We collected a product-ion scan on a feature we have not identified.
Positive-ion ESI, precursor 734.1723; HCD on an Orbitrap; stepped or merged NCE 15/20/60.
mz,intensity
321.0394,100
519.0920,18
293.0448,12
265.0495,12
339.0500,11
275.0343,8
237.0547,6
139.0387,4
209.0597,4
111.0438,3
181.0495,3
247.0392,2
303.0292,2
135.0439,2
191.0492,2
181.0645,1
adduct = [M+NH4]+
formula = C36H28O16
smiles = O=C(C=Cc1cc(O)c2oc(-c3ccc(O)c(O)c3)c(C(=O)OC(Cc3ccc(O)c(O)c3)C(=O)O)c2c1)OC(Cc1ccc(O)c(O)c1)C(=O)O
name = Schizotenuin A
